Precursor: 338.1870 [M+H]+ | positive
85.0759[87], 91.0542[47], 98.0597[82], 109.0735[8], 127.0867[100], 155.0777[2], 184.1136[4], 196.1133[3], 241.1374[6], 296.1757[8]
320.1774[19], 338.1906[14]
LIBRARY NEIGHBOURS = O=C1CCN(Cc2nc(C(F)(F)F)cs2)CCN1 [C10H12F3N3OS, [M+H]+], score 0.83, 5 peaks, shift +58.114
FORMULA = C20H23N3O2
NAME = N-benzyl-2-(5-oxo-1,4-diazepan-1-yl)-N-phenylacetamide
SMILES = O=C1CCN(CC(=O)N(Cc2ccccc2)c2ccccc2)CCN1
INSTRUMENT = Bruker timsTOF Pro 2
COLLISION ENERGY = 20/40/60 eV combined
CCS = 188.2
